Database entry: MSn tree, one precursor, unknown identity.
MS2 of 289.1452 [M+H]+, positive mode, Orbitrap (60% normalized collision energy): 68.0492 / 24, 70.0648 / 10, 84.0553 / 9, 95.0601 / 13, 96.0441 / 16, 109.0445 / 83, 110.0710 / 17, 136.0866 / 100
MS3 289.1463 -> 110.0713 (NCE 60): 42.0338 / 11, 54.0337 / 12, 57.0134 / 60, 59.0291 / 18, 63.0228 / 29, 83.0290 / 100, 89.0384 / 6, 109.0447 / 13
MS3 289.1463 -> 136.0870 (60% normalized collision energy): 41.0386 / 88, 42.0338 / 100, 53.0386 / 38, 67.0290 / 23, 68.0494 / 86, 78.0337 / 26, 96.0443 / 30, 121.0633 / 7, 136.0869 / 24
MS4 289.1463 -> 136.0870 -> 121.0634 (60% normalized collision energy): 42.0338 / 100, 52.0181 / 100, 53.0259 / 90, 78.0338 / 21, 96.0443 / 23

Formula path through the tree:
C15H18FN4O+ -(C10H10FNO)-> C5H8N3+
C15H18FN4O+ -(C8H8FNO)-> C7H10N3+ -(CH3)-> C6H7N3+
What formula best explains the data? C15H17FN4O
Q: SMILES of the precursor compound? Cc1nc2n(n1)CC(NC(=O)Cc1ccc(F)cc1)CC2
